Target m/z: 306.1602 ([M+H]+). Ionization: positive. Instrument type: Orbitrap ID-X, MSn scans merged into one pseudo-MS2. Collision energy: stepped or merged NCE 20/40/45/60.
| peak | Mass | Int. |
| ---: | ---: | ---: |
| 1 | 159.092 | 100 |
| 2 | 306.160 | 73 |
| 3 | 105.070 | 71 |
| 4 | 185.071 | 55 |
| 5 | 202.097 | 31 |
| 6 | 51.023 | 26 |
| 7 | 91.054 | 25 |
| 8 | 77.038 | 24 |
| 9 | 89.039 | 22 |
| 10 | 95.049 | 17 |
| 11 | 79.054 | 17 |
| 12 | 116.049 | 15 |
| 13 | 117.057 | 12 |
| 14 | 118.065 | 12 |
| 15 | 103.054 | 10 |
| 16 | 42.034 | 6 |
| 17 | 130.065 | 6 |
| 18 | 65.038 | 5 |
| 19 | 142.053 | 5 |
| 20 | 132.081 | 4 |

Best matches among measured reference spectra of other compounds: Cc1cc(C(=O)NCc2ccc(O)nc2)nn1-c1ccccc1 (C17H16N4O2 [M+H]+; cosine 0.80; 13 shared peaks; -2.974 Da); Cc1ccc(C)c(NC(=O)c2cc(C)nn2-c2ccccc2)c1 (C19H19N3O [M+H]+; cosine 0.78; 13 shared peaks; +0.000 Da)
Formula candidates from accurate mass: C19H19N3O (+0.4 ppm), C13H24ClF4N (-1.4 ppm), C9H17F2N9O (+1.7 ppm), C14H19F4N3 (+4.6 ppm); 10 CHNOPSFCl formulas within 5 ppm
Molecular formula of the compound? C19H19N3O
2D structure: Cc1cc(C(=O)NC(C)c2ccccc2)n(-c2ccccc2)n1
